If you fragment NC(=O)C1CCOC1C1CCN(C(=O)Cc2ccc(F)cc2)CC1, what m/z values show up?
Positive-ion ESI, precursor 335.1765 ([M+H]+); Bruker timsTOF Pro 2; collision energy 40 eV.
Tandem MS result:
low (below 5%): [109.1019 [C8H13+] / 165.0908 [C10H13O2+]]
mid (5-30%): [91.0547 [C7H7+] / 93.0703 [C7H9+] / 96.0812 [C6H10N+] / 107.0857 [C8H11+] / 110.0968 [C7H12N+] / 119.0863 / 135.0809 [C9H11O+] / 136.1128 / 137.0968 / 152.1074 [C9H14NO+] / 153.0917 / 154.1232 [C9H16NO+] / 164.1076 [C10H14NO+] / 170.1173 [C9H16NO2+] / 181.1334 [C10H17N2O+]]
high (above 30% of base peak): [109.0455 [C7H6F+] / 182.1180 [C10H16NO2+] / 199.1444 [C10H19N2O2+]]
